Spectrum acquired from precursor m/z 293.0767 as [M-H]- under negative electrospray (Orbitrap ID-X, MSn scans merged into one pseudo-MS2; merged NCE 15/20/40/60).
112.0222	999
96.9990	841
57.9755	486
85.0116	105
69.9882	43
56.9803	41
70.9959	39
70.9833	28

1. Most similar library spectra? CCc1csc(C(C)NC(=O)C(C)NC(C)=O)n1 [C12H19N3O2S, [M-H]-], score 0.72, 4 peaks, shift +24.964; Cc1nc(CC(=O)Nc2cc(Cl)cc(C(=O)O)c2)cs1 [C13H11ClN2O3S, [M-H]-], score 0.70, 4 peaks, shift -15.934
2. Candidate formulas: C12H9F3N6 (-0.3 ppm), C14H15FN2O2S (+0.5 ppm), C12H17F2O4P (+2.5 ppm); 24 CHNOPSFCl formulas within 5 ppm
3. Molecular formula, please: C14H15FN2O2S
4. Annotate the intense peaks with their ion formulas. 112.0222 C5H6NS-, 96.9990 C4H3NS-
5. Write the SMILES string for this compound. OC(=O)C(c1ccccc1F)N(C)Cc1cnc(C)s1
